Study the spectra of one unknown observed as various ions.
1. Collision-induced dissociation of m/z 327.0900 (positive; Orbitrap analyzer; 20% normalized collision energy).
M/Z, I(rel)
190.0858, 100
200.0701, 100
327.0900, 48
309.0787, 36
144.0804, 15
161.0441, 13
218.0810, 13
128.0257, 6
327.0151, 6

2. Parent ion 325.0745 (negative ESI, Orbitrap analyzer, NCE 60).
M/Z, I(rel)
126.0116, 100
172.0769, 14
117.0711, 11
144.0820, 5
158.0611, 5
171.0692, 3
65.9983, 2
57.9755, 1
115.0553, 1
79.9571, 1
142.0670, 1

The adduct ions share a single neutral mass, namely 326.0827 from 327.0900 as [M+H]+; 326.0818 from 325.0745 as [M-H]-.
Q: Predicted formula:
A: C18H15ClN2O2
Q: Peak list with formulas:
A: from the [M+H]+ precursor, 309.0787 C18H14ClN2O+; 200.0701 C12H10NO2+; 144.0804 C10H10N+; 128.0257 C6H7ClN+
Q: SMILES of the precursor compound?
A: c1cc(NC(=O)Cc2cc(-c3ccc(C)cc3)on2)ccc1Cl
